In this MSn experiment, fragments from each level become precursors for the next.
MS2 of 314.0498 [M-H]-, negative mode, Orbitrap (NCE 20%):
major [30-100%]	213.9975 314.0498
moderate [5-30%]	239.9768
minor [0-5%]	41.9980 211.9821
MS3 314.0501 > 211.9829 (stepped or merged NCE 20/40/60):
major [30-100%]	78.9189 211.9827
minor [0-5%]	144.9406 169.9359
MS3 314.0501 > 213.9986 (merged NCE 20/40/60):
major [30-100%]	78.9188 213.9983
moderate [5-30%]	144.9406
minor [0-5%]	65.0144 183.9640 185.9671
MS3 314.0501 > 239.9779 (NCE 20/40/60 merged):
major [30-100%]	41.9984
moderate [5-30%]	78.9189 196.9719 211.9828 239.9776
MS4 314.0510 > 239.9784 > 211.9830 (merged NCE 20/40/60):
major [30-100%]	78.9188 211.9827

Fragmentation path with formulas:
C12H17BrN3O2- -(C5H10O2)-> C7H7BrN3-
C12H17BrN3O2- -(C5H8O2)-> C7H9BrN3-
C12H17BrN3O2- -(C4H10O)-> C8H7BrN3O- -(CO)-> C7H7BrN3-
{"formula": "C12H18BrN3O2", "smiles": "CC(C)(C)OC(=O)N1CCCC1c1ncc(Br)[nH]1"}
